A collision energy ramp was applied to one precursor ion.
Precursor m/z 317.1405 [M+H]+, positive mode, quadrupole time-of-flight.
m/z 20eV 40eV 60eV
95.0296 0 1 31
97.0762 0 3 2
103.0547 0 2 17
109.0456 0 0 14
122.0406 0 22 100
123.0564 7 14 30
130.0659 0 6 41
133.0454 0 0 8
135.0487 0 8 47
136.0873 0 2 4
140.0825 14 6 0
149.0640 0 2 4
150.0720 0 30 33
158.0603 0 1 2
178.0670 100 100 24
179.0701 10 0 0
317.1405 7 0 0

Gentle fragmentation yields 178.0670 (C10H9FNO+) as the main ion, while stronger fragmentation makes 122.0406 (C7H5FN+) the main ion.
Question: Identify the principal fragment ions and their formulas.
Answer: 178.0670 C10H9FNO+; 150.0720 C9H9FN+; 135.0487 C8H6FN+; 122.0406 C7H5FN+; 109.0456 C7H6F+; 95.0296 C6H4F+
Question: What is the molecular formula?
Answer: C16H17FN4O2
Question: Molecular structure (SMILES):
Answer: Cc1nn(C)cc1C(=O)NC1CC(=O)N(c2ccccc2F)C1
